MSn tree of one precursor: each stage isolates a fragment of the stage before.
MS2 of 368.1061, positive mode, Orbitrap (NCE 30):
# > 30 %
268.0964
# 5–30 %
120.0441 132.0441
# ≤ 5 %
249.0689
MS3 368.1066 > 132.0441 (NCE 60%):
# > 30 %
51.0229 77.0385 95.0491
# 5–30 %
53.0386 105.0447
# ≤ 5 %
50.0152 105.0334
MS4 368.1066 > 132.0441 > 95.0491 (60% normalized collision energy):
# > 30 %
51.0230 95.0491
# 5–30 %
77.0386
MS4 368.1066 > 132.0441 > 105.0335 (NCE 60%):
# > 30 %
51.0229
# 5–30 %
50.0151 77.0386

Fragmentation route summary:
C19H18N3O3S+ -(C11H12N2O2S)-> C8H6NO+ -(CHN)-> C7H5O+
Question: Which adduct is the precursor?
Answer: [M+H]+
Question: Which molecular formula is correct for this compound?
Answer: C19H17N3O3S
Question: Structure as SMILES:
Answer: COc1cccc(C=Nc2ccccc2C(=O)Nc2nccs2)c1OC
